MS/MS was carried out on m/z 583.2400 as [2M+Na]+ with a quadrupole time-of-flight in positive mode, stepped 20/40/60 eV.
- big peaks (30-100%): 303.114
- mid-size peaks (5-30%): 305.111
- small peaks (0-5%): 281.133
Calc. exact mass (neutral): 280.1245. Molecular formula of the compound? C14H20N2O2S. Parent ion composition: C28H40N4NaO4S2+. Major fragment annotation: 303.114 C14H20N2NaO2S+.
